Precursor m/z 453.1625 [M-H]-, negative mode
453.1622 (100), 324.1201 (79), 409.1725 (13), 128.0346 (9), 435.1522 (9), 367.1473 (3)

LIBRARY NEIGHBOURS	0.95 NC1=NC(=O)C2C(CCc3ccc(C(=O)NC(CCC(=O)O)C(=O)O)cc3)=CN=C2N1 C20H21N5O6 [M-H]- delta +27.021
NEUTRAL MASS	454.1713
CANDIDATE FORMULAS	C15H31ClN8O2S2 (-0.5 ppm), C15H30F3N2O8P (+1.3 ppm), C20H22N8O5 (-3.4 ppm), C22H25F3N2O5 (-3.9 ppm); 129 CHNOPSFCl formulas within 5 ppm
FORMULA	C20H22N8O5
FRAGMENTS	435.1522 C20H19N8O4-, 409.1725 C19H21N8O3-, 128.0346 C5H6NO3-
NEUTRAL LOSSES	H2O (water) to 435.1522; CO2 (carbon dioxide) to 409.1725
CLASS	Organic acids and derivatives > Carboxylic acids and derivatives > Amino acids, peptides, and analogues
GROUPS	carboxylic acid; amide; aniline nitrogen; benzene ring; pyrimidine
SMILES	CN(Cc1cnc2nc(N)nc(N)c2n1)c1ccc(C(=O)NC(CCC(=O)O)C(=O)O)cc1
NAME	methotrexate
INSTRUMENT	Orbitrap ID-X
COLLISION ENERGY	20% (normalized)
